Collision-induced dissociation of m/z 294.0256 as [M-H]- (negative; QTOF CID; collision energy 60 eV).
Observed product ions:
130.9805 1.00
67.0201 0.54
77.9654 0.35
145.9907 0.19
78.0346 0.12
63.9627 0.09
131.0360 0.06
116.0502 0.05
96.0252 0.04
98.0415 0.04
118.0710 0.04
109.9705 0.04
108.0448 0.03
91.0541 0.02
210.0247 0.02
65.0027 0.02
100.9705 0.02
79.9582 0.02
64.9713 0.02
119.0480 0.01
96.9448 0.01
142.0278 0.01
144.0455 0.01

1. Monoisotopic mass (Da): 295.0326
2. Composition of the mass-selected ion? C10H10F2NO5S-
3. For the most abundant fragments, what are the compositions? 130.9805 C4H3O3S-, 78.0346 C5H4N-, 77.9654 NO2S-
4. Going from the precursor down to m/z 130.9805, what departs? C6H7F2NO2
5. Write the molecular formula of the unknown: C10H11F2NO5S
6. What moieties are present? carboxylic acid, sulfonamide, piperidine, furan
7. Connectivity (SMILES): O=C(O)C1CN(S(=O)(=O)c2ccoc2)CCC1(F)F
